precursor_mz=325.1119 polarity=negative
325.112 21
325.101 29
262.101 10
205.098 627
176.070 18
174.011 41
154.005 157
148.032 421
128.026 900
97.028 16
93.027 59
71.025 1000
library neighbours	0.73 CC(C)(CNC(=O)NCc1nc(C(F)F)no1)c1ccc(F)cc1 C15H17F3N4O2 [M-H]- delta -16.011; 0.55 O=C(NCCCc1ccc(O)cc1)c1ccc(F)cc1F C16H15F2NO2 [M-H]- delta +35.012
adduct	[M-H]-
neutral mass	326.1190
formula	C14H16F2N4O3
fragments	205.098 C11H13N2O2-; 128.026 C4H3FN3O-; 71.025 C2H3N2O-
groups	methoxy; urea; benzene ring
smiles	COc1cccc(CCNC(=O)NCc2nc(C(F)F)no2)c1
instrument	Bruker timsTOF Pro 2
collision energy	20 eV
ccs	169.4
